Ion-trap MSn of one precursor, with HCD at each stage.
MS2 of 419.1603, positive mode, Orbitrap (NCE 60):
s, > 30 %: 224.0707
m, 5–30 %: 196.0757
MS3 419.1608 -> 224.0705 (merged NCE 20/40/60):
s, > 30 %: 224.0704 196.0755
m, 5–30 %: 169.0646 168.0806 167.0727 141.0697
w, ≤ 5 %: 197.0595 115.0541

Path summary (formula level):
C24H23N2O5+ -(C10H13NO3)-> C14H10NO2+
adduct	[M+NH4]+
formula	C24H19NO5
class	Benzenoids / Phenol esters
smiles	CC(=O)Oc1ccc(C2(c3ccc(OC(C)=O)cc3)C(=O)Nc3ccccc32)cc1
name	Oxyphenisatin acetate
